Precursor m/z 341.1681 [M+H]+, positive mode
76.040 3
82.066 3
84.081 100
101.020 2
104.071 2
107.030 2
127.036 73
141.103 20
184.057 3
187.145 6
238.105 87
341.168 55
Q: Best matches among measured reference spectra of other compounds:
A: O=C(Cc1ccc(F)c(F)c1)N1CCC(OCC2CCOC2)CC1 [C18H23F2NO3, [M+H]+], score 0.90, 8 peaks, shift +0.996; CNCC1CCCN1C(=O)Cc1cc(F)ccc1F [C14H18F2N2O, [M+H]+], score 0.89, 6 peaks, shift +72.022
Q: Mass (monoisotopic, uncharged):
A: 340.1598
Q: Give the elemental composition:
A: C17H22F2N2O3
Q: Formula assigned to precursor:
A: C17H23F2N2O3+
Q: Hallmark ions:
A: 84.081 = tetrahydropyridinium (piperidine type)
Q: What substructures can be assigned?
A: amide, carbamate, benzene ring, piperidine, aryl fluoride
Q: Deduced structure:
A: CCOC(=O)N(C)C1CCN(C(=O)Cc2cc(F)ccc2F)CC1
Q: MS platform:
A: Bruker timsTOF Pro 2
Q: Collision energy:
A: 20/40/60 eV combined
Q: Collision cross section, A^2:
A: 177.0
